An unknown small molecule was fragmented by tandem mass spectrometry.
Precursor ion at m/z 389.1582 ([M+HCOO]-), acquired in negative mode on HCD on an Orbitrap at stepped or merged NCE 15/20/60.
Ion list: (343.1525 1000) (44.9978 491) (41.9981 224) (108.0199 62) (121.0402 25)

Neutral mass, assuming [M+HCOO]-: 389.1582 - 44.9982 = 344.1600 Da.
Filtering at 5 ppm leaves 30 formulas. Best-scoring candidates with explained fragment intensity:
C16H20N6O3 +0.9 ppm, 100%
C14H22F2N6S +1.5 ppm, 100%
C13H21FN6O4 -2.4 ppm, 100%
Rather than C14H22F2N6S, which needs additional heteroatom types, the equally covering C16H20N6O3 is selected (+0.9 ppm, RDBE 10).
Assigned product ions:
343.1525 C16H19N6O3-, loss of formic acid from the adduct (CH2O2)
108.0199 C4H2N3O-, loss of C13H19N3O4
41.9981 CNO-, loss of C16H21N5O4; cyanate
Annotation: NC(=O)c1ccc(C(=O)Nc2cnn(CCN3CCOCC3)c2)nc1, C16H20N6O3
